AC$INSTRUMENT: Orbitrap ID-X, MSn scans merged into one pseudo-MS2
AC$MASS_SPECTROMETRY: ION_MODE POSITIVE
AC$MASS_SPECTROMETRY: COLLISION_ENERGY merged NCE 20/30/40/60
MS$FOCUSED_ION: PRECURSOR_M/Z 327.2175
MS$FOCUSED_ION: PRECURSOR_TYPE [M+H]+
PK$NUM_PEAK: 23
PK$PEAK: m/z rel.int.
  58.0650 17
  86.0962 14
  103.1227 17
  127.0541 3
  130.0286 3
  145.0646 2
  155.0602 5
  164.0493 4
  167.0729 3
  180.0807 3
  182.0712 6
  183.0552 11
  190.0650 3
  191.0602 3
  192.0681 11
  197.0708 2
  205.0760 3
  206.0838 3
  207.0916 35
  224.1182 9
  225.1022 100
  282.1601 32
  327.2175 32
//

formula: C19H26N4O
diagnostic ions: 58.0650 = dimethyliminium
smiles: C(CNC(=O)c1ccccc1-c1n[nH]c2c1CCCC2)CN(C)C
name: N-(3-(dimethylamino)propyl)-2-(4,5,6,7-tetrahydro-2H-indazol-3-yl)benzamide
